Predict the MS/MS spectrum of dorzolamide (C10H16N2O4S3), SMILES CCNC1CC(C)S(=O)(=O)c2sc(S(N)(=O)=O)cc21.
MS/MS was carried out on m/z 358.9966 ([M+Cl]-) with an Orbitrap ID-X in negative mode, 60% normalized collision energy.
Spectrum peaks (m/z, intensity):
+++ (above 30% of base peak): m/z 77.9651 [NO2S-]
++ (5-30%): m/z 63.9620 [O2S-], 80.9800 [C4HS-]
+ (below 5%): m/z 94.9805, 95.9910, 154.0325, 244.0462 [C10H14NO2S2-]
